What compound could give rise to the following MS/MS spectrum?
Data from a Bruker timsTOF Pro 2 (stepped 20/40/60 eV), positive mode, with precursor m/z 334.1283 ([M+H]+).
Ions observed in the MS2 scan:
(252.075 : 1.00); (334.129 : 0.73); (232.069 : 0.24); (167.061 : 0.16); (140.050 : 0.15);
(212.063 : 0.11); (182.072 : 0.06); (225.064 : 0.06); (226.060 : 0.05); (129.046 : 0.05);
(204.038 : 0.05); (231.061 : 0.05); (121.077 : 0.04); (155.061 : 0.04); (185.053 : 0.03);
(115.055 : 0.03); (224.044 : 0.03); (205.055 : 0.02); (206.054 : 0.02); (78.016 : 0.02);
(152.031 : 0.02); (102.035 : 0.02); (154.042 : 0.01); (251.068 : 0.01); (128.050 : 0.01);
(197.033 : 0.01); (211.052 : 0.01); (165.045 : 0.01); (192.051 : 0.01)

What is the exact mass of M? 333.1201
Precursor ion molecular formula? C16H15F3N5+
Give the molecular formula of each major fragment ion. 252.075 C12H9F3N3+, 232.069 C12H8F2N3+, 167.061 C11H7N2+
m/z 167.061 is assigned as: C11H7N2+
Name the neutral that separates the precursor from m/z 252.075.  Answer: C4H6N2
Formula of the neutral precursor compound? C16H14F3N5
Calc. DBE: 11
Present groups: aniline nitrogen, benzene ring, pyrazole, pyrimidine, trifluoromethyl
Which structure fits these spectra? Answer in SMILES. c1cccc2c(N3CC(n4cc(C)cn4)C3)nc(C(F)(F)F)nc12
Give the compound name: 4-[3-(4-methyl-1H-pyrazol-1-yl)azetidin-1-yl]-2-(trifluoromethyl)quinazoline
